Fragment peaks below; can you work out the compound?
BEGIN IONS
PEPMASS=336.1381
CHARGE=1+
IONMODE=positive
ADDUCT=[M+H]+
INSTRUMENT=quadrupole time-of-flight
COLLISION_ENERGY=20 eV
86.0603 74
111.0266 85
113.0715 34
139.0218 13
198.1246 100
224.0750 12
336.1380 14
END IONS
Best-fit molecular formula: C16H21N3O3S. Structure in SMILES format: CC(C)c1nnc(C2COCCN2C(=O)C(C)c2cccs2)o1.
